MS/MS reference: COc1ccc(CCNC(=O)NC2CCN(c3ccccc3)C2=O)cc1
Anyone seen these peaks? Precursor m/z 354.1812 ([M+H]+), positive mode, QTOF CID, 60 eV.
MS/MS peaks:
{"peakList": [[77.0391, 34, "C6H5+"], [79.0546, 44, "C6H7+"], [91.0550, 12, "C7H7+"], [103.0551, 44, "C8H7+"], [105.0708, 100, "C8H9+"], [119.0504, 4, "C8H7O+"], [120.0579, 25], [135.0814, 87, "C9H11O+"]]}
Ion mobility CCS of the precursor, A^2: 175.2
